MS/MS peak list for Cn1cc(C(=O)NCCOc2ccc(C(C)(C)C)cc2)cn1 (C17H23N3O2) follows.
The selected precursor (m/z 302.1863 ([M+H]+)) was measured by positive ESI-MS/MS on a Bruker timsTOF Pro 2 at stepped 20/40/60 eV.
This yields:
M/Z  int (%)  label
109.040  100  C5H5N2O+
152.082  25  C7H10N3O+
302.187  5  C17H24N3O2+
Ion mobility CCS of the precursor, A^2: 183.4
